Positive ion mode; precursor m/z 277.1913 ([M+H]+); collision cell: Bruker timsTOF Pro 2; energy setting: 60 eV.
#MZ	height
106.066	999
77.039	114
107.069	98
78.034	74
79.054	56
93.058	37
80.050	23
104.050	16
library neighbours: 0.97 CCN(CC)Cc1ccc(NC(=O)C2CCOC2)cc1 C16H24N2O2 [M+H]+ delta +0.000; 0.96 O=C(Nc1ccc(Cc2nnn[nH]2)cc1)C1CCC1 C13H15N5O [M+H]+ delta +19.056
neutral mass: 276.1838
formula: C16H24N2O2
groups: amide, alcohol, pyridine
smiles: c1cnccc1CCC(=O)N1CCCC(CCO)CC1
name: 1-[4-(2-hydroxyethyl)azepan-1-yl]-3-(pyridin-4-yl)propan-1-one
